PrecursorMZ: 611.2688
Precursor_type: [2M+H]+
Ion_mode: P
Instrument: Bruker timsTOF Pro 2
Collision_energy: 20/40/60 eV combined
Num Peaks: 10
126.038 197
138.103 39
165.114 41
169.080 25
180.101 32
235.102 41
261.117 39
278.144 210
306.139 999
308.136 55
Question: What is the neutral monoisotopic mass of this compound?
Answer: 305.1310
Question: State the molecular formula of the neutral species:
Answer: C14H19N5OS
Question: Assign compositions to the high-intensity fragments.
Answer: 306.139 C14H20N5OS+; 278.144 C13H20N5S+; 261.117 C13H17N4S+; 165.114 C8H13N4+; 138.103 C7H12N3+; 126.038 C6H8NS+
Question: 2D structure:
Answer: c1c(N2CCN(Cc3csc(CC)n3)CC2=O)cnn1C
Question: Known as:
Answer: 4-[(2-ethyl-1,3-thiazol-4-yl)methyl]-1-(1-methyl-1H-pyrazol-4-yl)piperazin-2-one
